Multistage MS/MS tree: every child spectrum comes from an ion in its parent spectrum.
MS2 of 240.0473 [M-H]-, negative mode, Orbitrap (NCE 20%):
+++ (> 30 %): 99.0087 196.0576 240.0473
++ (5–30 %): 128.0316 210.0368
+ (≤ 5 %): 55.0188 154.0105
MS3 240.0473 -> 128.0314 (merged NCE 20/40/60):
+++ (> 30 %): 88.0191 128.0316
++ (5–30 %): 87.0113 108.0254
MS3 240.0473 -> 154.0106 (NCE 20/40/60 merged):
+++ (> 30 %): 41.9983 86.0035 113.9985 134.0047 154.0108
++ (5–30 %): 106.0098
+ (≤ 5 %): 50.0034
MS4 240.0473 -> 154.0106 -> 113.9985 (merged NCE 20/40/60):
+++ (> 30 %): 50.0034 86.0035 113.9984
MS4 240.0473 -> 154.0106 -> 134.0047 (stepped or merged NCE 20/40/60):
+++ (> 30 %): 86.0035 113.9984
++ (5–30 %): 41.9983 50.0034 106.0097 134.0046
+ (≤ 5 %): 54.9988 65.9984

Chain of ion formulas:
C11H8F2NO3- -(C5H4O3)-> C6H4F2N-
C11H8F2NO3- -(C4H6O2)-> C7H2F2NO- -(FH)-> C7HFNO-
1. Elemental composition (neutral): C11H9F2NO3
2. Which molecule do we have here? 1-(3,5-difluorophenyl)-5-oxopyrrolidine-3-carboxylic acid
3. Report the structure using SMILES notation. O=C(O)C1CC(=O)N(c2cc(F)cc(F)c2)C1
